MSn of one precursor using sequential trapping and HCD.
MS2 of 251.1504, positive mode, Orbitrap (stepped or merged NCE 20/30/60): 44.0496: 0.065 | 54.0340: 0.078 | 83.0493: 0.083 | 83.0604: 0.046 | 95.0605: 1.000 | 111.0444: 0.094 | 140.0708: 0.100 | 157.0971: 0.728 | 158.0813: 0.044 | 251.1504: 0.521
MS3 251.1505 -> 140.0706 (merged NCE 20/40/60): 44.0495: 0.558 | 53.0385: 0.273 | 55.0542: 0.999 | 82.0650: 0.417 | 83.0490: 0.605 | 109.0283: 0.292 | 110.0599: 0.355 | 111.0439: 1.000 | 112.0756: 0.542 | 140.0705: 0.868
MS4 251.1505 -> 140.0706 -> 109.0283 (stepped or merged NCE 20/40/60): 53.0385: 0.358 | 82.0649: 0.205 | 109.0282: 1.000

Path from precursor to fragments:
C12H19N4O2+ -(C5H9N3)-> C7H10NO2+ -(CH5N)-> C6H5O2+
1. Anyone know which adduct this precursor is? [M+H]+
2. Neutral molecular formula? C12H18N4O2
3. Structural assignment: Cc1[nH]cnc1CNC(=O)C12CNCC1COC2
